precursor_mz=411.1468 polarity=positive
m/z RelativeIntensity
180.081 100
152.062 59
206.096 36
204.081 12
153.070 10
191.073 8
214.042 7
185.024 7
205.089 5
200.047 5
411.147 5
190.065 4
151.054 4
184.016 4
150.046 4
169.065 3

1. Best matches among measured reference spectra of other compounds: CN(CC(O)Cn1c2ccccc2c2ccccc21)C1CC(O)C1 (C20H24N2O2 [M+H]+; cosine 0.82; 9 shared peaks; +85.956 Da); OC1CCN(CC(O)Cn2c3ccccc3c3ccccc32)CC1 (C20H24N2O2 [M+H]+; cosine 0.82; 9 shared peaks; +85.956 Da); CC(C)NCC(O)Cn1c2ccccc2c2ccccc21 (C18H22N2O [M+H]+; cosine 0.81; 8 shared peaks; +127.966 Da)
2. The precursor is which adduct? [M+H]+
3. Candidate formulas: C15H24ClF5N2O3 (-0.1 ppm), C14H24F5N2O4P (+0.3 ppm), C23H23ClN2O3 (-0.5 ppm), C13H21ClF2N8O3 (+0.5 ppm), C12H25ClF2N4O7 (+3.8 ppm); 92 CHNOPSFCl formulas within 5 ppm
4. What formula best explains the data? C23H23ClN2O3
5. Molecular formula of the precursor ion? C23H24ClN2O3+
6. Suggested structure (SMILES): COc1cc(NCC(O)Cn2c3ccccc3c3ccccc32)c(OC)cc1Cl
7. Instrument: Orbitrap ID-X, MSn scans merged into one pseudo-MS2
8. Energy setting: stepped or merged NCE 20/30/40/60
